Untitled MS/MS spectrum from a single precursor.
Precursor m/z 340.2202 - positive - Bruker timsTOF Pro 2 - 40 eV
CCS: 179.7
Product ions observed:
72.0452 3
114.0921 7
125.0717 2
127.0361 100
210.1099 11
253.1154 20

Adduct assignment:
[M+H]+
Identify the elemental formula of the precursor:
C18H28F2N3O+
m/z 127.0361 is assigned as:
C7H5F2+
From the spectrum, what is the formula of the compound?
C18H27F2N3O
Sum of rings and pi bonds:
6
Structural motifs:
tertiary amine, urea, benzene ring, piperidine, aryl fluoride
Canonical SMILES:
CCCN(CC)C(=O)NC1CCN(Cc2ccc(F)c(F)c2)CC1
